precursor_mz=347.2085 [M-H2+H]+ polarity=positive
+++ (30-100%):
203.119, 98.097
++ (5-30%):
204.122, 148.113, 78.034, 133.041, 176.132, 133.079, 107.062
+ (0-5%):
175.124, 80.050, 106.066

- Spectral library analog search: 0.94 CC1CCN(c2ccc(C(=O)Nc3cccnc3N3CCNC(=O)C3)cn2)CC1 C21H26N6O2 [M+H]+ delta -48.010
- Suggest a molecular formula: C18H28N4O3
- Assign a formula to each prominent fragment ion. 203.119 C12H15N2O+; 98.097 C6H12N+; 78.034 C5H4N+
- Enter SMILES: COC1CC(CO)N(C(=O)CCN2CCN(c3ccccn3)CC2)C1
- Which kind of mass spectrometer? Bruker timsTOF Pro 2
- Collision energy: 60 eV
- Collision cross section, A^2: 187.4
